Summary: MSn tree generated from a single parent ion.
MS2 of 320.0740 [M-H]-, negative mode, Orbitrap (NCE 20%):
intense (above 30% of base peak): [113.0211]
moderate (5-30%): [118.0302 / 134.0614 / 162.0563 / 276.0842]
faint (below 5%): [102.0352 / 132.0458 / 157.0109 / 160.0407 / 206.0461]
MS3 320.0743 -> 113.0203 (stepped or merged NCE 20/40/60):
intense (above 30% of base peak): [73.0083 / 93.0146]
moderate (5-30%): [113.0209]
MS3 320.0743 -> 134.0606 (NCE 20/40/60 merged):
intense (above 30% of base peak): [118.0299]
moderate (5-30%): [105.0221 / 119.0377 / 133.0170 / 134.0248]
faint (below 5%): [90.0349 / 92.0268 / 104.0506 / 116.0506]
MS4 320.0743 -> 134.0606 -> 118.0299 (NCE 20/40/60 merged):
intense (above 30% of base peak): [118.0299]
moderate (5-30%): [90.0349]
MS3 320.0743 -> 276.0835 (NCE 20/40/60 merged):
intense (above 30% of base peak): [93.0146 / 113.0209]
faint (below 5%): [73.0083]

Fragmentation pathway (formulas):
C16H12F2NO4- -(C10H9NO4)-> C6H3F2-
C16H12F2NO4- -(C8H4F2O3)-> C8H8NO- -(CH4)-> C7H4NO-
C16H12F2NO4- -(CO2)-> C15H12F2NO2-
Formula: C16H13F2NO4
Name: 4-{[(2,5-difluorophenyl)formamido]methyl}-2-methoxybenzoic acid
Smiles: Fc1ccc(F)cc1C(=O)NCc1ccc(C(=O)O)c(OC)c1
